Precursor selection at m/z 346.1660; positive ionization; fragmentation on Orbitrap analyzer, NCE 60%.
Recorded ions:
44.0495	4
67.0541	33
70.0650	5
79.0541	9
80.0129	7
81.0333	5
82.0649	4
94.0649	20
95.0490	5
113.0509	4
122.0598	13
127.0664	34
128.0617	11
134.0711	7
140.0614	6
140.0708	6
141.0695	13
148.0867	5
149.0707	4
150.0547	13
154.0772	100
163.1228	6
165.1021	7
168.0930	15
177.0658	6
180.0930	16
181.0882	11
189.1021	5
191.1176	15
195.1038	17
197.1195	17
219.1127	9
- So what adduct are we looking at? [M+H]+
- Which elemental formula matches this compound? C17H20FN5O2
- Can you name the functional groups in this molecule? amide; piperazine; pyrimidine; aryl fluoride
- SMILES: Cc1ncnc(N2CCN(C(=O)c3onc4c3CCCC4)CC2)c1F
